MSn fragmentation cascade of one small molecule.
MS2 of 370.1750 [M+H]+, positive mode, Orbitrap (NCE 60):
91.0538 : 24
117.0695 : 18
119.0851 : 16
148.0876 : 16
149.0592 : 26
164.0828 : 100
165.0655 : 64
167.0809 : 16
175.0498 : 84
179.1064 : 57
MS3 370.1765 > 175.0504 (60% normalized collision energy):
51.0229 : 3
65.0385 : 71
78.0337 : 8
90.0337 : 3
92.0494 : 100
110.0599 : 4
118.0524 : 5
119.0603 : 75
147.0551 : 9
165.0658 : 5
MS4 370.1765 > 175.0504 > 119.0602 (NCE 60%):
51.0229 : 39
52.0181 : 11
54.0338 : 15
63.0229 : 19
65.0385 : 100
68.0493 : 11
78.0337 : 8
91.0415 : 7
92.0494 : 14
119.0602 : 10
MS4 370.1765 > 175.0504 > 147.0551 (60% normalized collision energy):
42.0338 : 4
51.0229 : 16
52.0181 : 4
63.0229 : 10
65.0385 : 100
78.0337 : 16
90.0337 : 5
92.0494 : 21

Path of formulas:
C20H24N3O4+ -(C11H17NO2)-> C9H7N2O2+ -(C2O2)-> C7H7N2+
C20H24N3O4+ -(C11H17NO2)-> C9H7N2O2+ -(CO)-> C8H7N2O+
- Which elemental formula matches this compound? C20H23N3O4
- Structure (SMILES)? COc1cc(C)c(C(C)NC(=O)c2ccc3[nH]c(=O)n(C)c3c2)cc1OC
